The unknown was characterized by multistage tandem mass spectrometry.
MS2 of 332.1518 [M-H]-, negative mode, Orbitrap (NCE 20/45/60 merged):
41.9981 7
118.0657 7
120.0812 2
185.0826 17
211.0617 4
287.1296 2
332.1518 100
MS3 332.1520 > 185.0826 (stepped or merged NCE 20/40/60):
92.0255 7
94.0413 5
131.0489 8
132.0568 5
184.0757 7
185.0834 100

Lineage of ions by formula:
C19H18N5O- -(C9H9NO)-> C10H9N4-
Formula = C19H19N5O
Smiles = Cc1cncc(CCC(=O)Nc2ccc(Nc3ncccn3)cc2)c1
